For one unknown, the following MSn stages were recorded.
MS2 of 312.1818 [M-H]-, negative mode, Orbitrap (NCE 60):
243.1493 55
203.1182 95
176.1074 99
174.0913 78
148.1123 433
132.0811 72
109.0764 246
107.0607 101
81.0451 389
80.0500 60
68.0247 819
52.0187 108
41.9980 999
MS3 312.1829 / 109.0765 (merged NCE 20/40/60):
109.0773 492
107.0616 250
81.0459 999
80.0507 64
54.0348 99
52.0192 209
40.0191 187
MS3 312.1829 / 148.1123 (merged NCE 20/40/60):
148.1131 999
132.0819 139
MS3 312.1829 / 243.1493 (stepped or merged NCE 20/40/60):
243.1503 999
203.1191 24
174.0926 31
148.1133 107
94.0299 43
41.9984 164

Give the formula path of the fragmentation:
C17H22N5O-, minus C11H13N3O gives C6H9N2-
C17H22N5O-, minus C7H8N4O gives C10H14N-
C17H22N5O-, minus C2H3N3 gives C15H19N2O-
{"formula": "C17H23N5O", "smiles": "CC(C)(C)c1ccc(NC(=O)N2CC(Cn3ccnn3)C2)cc1"}
